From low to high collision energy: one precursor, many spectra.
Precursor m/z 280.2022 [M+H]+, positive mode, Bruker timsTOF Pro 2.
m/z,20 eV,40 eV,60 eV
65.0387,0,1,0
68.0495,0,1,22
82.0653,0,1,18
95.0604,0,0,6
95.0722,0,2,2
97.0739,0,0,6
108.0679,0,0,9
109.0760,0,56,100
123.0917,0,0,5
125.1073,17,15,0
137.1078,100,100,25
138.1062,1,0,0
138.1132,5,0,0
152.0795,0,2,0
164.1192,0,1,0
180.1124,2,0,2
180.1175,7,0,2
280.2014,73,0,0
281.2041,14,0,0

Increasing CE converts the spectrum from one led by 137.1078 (C8H13N2+) to one led by 109.0760 (C6H9N2+).
1. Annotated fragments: 137.1078 C8H13N2+; 125.1073 C7H13N2+; 109.0760 C6H9N2+; 82.0653 C5H8N+; 68.0495 C4H6N+
2. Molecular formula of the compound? C15H25N3O2
3. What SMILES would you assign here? CCn1nc(C)c(CNC(=O)C(C)(O)C2CCC2)c1C
